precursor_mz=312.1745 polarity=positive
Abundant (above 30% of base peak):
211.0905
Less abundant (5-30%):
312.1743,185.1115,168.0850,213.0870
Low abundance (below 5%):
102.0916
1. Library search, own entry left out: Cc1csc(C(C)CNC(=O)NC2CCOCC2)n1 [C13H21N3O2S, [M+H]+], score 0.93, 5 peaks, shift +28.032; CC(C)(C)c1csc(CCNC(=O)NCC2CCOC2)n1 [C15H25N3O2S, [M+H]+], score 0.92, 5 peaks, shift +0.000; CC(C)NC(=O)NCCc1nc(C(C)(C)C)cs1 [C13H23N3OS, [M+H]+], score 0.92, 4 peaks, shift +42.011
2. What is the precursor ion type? [M+H]+
3. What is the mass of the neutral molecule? 311.1667
4. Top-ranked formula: C15H25N3O2S
5. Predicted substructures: urea; thiazole
6. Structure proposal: CC(C)(C)c1csc(CCNC(=O)NC2CCOCC2)n1
7. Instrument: Bruker timsTOF Pro 2
8. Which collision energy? 20 eV
9. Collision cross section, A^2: 177.3
